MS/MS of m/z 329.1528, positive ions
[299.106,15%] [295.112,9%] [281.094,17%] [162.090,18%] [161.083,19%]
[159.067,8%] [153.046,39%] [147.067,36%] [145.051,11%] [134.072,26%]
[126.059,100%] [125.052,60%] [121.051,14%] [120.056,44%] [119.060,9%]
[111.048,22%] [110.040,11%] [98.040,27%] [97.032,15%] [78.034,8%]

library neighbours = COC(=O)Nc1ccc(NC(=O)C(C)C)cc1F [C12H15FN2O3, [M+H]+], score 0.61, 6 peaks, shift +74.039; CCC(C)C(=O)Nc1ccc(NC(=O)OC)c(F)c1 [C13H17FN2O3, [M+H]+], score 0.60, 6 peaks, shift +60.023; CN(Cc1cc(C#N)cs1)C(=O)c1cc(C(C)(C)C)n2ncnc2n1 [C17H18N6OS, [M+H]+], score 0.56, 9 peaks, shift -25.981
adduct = [M+H]+
neutral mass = 328.1448
candidate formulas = C13H18F2N6O2 (-1.2 ppm), C16H17FN6O (+2.2 ppm), C15H21FN2O5 (+6.3 ppm), C17H22F2O4 (-9.4 ppm); 50 CHNOPSFCl formulas within 10 ppm
formula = C16H17FN6O
precursor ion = C16H18FN6O+
smiles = CC(C)(C)c1cc(C(=O)NCc2ccnc(F)c2)nc2ncnn12
instrument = Bruker timsTOF Pro 2
collision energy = 60 eV
ccs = 187.3
